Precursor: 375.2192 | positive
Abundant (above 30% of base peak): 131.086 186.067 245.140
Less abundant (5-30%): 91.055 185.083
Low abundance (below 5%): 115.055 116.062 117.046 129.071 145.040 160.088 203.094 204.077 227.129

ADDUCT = [M+H-H2O]+
NEUTRAL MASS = 392.2212
FORMULA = C23H28N4O2
FRAGMENTS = 245.140 C13H17N4O+, 186.067 C10H8N3O+
SMILES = CC1CCN(c2cc(C(=O)NC3CCN(C(=O)c4ccccc4)CC3)ccn2)C1
INSTRUMENT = Bruker timsTOF Pro 2
COLLISION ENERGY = 40 eV
CCS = 195.2
